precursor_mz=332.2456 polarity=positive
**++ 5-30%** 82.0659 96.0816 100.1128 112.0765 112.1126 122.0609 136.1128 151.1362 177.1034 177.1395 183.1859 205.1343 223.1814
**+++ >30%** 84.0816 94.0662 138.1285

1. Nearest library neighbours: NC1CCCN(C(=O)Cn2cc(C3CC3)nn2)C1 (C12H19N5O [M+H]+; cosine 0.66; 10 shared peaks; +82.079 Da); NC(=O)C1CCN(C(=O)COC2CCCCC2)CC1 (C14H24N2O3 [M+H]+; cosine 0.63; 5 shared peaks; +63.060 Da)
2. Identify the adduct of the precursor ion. [M+H]+
3. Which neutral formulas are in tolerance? C16H34N3O2P (-1.6 ppm), C18H29N5O (+3.4 ppm), C15H33N5OS (-6.8 ppm); 8 CHNOPSFCl formulas within 10 ppm
4. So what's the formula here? C18H29N5O
5. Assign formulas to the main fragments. 138.1285 C9H16N+, 112.1126 C7H14N+, 96.0816 C6H10N+, 94.0662 C6H8N+, 84.0816 C5H10N+
6. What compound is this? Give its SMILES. O=C(Cn1cc(C2CC2)nn1)N1CCCC(N2CCCCCC2)C1
7. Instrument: Bruker timsTOF Pro 2
8. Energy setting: 40 eV
